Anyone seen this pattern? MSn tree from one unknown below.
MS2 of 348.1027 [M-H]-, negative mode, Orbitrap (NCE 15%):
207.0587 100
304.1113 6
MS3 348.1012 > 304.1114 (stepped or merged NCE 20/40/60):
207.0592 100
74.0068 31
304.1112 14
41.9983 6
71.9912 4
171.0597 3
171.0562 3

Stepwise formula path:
C16H18N3O4S- -(CO2)-> C15H18N3O2S-
Molecular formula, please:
C16H19N3O4S
Is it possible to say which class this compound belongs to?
Lactams / Beta lactams
Best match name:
Ampicillin
Connectivity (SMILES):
CC1(C)SC2C(NC(=O)C(N)c3ccccc3)C(=O)N2C1C(=O)O
